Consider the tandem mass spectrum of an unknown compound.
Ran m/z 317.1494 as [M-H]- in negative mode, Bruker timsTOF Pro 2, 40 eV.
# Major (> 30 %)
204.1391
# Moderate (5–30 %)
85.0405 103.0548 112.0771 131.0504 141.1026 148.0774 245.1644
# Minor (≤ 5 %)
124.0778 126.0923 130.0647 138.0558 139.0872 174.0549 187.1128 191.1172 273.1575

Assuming [M-H]-, subtracting the adduct gives 317.1494 + 1.0073 = 318.1567 Da for the neutral.
34 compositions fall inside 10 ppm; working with C17H22N2O4 (-4.0 ppm; RDBE 8).
Sub-formulas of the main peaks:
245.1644 C15H21N2O-, loss of C2O3
204.1391 C13H18NO-, loss of C4H3NO3
148.0774 C9H10NO-, loss of C8H11NO3
141.1026 C7H13N2O-, loss of C10H8O3
131.0504 C9H7O-, loss of C8H14N2O3
103.0548 C8H7-, loss of C9H14N2O4
85.0405 C3H5N2O-, loss of C14H16O3
In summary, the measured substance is CC(C)C1C(=O)NCCN1C(=O)CCc1ccc(C(=O)O)cc1, of composition C17H22N2O4.
